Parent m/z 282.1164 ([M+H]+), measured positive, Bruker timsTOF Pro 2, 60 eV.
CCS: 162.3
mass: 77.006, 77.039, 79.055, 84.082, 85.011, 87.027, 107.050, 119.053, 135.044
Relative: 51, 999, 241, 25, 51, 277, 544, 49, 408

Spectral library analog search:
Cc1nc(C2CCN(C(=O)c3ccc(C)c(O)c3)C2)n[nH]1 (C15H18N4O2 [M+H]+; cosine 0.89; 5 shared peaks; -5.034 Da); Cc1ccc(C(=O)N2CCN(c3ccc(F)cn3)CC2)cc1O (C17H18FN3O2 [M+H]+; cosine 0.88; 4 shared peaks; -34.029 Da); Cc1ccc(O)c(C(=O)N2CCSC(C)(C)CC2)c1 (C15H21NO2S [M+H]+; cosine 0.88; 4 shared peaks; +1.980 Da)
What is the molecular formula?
C14H19NO3S
Determine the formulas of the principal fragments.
135.044 C8H7O2+, 119.053 C5H11OS+, 107.050 C7H7O+, 87.027 C4H7S+, 85.011 C4H5S+, 79.055 C6H7+, 77.039 C6H5+, 77.006 C2H5OS+
Substructure-indicative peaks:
77.039 = phenyl
What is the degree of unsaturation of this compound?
6
Report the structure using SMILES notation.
Cc1ccc(O)c(C(=O)N2CCS(=O)CCC2C)c1
Annotated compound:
4-(2-hydroxy-5-methylbenzoyl)-5-methyl-1lambda4,4-thiazepan-1-one
